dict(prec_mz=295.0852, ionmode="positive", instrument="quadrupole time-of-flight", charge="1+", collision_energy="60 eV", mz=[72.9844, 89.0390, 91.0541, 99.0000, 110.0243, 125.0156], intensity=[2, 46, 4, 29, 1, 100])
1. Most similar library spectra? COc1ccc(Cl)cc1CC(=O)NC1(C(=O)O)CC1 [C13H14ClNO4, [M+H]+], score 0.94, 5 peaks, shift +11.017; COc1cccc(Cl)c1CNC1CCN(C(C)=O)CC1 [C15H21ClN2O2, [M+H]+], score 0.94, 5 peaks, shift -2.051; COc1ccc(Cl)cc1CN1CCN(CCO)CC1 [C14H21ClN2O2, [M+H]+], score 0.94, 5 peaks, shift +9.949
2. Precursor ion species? [M+H]+
3. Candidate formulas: C6H17Cl2FN6O2 (+1.8 ppm), C14H15ClN2O3 (+2.7 ppm), C12H19FO3S2 (+6.7 ppm), C11H19ClN2O3S (-8.7 ppm), C13H12F2N4S (+9.7 ppm); 51 CHNOPSFCl formulas within 10 ppm
4. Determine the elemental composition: C14H15ClN2O3
5. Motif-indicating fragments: 125.0156 = chlorobenzyl; 91.0541 = benzyl/tropylium
6. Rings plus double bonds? 8
7. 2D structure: COc1ccc(Cl)cc1CN(C)C(=O)c1cc(C)no1
